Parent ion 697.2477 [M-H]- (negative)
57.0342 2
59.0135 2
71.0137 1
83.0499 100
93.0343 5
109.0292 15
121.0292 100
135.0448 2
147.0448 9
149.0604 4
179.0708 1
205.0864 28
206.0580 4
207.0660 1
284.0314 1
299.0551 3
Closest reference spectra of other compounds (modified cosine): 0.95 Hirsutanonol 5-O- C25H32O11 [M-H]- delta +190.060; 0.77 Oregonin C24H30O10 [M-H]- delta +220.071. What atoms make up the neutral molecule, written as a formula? C36H42O14. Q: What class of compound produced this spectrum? Phenylpropanoids and polyketides > Diarylheptanoids > Linear diarylheptanoids. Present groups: ester, ketone, phenol, alcohol, methoxy, glycoside, benzene ring. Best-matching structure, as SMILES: COc1ccc(C=CC(=O)OCC2OC(OC(CCc3ccc(O)c(O)c3)CC(=O)CCc3ccc(O)c(O)c3)C(O)C(O)C2O)cc1OC. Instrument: Orbitrap ID-X. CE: NCE 60.
